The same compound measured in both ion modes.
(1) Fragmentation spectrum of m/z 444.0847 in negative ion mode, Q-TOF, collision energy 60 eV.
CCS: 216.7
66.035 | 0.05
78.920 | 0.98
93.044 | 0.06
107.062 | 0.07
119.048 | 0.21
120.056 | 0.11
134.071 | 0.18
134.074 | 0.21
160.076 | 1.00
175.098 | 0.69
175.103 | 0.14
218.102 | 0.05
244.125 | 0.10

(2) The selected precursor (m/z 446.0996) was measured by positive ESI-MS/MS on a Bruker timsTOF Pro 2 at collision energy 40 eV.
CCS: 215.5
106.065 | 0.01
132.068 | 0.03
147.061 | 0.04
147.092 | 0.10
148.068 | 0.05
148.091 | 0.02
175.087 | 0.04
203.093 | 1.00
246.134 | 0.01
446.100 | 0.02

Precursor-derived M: 445.0920 from 444.0847 as [M-H]-; 445.0923 from 446.0996 as [M+H]+.
1. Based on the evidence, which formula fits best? C20H21BrFN5O
2. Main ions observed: from the [M-H]- precursor, 175.098 C9H11N4-; 134.071 C7H8N3-; 120.056 C6H6N3-; 93.044 C5H5N2-; 78.920 Br-
3. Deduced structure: Cc1nn(C)c(C)c1-c1cc(C(=O)NC2CC(c3ccc(F)c(Br)c3)C2)[nH]n1
